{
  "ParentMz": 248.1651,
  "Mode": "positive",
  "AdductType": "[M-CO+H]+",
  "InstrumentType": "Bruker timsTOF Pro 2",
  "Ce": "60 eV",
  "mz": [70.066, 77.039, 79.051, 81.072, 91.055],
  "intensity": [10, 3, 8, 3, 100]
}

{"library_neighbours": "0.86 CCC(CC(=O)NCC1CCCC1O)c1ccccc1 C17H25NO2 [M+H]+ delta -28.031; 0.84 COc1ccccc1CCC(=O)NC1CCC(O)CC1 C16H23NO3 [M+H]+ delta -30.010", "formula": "C16H21NO3", "fragments": "91.055 C7H7+, 81.072 C6H9+, 70.066 C4H8N+", "groups": "amide, benzene ring", "smiles": "O1CC(C(=O)N(C)CC2CCCOC2)c2ccccc21"}
